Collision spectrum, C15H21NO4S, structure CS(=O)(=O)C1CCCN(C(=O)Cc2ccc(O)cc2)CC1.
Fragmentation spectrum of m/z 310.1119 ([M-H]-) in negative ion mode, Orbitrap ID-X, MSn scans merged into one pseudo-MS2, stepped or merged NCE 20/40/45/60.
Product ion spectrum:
strong (>30%): 63.9619 [O2S-] 78.9854 [CH3O2S-] 310.1119 [C15H20NO4S-]
medium (5-30%): 123.0451 133.0293 [C8H5O2-] 230.1185 [C14H16NO2-]
weak (<5%): 118.0300 [C7H4NO-] 132.0217 [C8H4O2-] 162.0559 [C9H8NO2-]
